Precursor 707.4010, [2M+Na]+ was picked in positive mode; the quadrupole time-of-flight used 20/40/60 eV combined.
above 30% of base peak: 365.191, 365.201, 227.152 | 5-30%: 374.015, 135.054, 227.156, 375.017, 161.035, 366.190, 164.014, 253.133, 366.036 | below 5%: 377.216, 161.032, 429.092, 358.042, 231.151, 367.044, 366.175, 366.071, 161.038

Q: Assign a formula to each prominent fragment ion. 231.151 C14H19N2O+; 227.152 C13H20N2Na+; 135.054 C7H7N2O+. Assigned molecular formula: C19H26N4O2. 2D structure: Cc1nc(NC(=O)NCC2CCN(Cc3ccccc3)CC2)oc1C.
